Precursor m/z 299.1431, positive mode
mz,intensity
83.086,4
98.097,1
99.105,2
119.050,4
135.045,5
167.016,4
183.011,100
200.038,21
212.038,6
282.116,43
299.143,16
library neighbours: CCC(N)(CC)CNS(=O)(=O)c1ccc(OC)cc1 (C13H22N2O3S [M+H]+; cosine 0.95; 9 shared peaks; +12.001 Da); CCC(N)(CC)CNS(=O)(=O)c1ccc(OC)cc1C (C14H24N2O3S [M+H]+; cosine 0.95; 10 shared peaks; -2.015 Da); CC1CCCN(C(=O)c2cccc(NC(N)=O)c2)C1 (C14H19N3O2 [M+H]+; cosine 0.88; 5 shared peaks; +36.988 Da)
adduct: [M+H]+
neutral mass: 298.1351
formula: C14H22N2O3S
fragments: 282.116 C14H20NO3S+, 212.038 C9H10NO3S+, 200.038 C8H10NO3S+, 183.011 C8H7O3S+, 119.050 C8H7O+
neutral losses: H3N (ammonia) to 282.116
groups: primary amine; sulfonamide; benzene ring
smiles: CCC(N)(CC)CNS(=O)(=O)c1ccc2c(c1)CCO2
instrument: Bruker timsTOF Pro 2
collision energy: 20 eV
ccs: 171.9
